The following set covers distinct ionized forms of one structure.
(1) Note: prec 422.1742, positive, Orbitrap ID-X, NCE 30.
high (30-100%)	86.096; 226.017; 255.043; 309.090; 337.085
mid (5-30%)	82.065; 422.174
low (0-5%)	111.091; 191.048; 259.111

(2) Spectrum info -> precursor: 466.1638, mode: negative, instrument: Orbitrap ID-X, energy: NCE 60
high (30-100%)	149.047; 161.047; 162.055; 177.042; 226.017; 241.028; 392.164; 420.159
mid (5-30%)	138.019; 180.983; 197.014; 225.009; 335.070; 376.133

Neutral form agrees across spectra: 421.1669 from 422.1742 as [M+H]+; 421.1656 from 466.1638 as [M+HCOO]-.
- Formula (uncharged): C20H27N3O5S
- Annotate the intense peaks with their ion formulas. from the [M+H]+ precursor, 337.085 C15H17N2O5S+, 309.090 C14H17N2O4S+, 255.043 C10H11N2O4S+, 226.017 C9H8NO4S+, 86.096 C5H12N+
- Translate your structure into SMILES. CC1Oc2ccc(S(=O)(=O)N3CCC(C(=O)NC4CCCC4)CC3)cc2NC1=O
